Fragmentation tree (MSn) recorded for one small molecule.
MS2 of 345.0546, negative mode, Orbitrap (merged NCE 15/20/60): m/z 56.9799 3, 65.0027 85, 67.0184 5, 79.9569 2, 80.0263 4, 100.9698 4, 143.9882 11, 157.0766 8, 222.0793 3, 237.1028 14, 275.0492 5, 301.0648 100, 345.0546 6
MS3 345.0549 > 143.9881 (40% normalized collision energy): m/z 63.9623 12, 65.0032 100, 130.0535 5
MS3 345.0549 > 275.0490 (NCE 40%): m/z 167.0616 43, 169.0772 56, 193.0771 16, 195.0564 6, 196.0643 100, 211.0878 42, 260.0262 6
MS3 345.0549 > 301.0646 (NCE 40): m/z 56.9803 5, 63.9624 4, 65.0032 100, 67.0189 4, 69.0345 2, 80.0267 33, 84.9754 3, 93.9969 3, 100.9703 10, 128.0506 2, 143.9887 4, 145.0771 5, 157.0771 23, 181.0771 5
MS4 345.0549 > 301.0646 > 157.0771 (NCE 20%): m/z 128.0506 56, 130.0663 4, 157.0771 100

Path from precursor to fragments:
C16H13N2O5S- -(C11H9N2O2)-> C5H4O3S-
C16H13N2O5S- -(C3H2O2)-> C13H11N2O3S-
C16H13N2O5S- -(CO2)-> C15H13N2O3S- -(C5H4O3S)-> C10H9N2-
1. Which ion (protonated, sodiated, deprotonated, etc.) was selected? [M-H]-
2. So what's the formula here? C16H14N2O5S
3. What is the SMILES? Cc1oc(C(=O)O)cc1S(=O)(=O)N(C)c1cccc2cccnc12
